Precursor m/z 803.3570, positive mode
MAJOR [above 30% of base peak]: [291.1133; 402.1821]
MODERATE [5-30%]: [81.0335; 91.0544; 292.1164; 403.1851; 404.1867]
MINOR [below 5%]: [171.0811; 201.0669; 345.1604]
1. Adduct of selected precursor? [2M+H]+
2. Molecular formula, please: C24H23N3O3
3. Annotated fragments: 402.1821 C24H24N3O3+; 291.1133 C18H15N2O2+; 201.0669 C11H9N2O2+; 91.0544 C7H7+; 81.0335 C5H5O+
4. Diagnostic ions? 91.0544 = benzyl/tropylium
5. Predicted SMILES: COc1ccc(-c2nn(Cc3ccccc3)cc2C(=O)N(C)Cc2ccco2)cc1
6. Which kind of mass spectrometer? Bruker timsTOF Pro 2
7. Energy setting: stepped 20/40/60 eV
8. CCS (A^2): 278.4
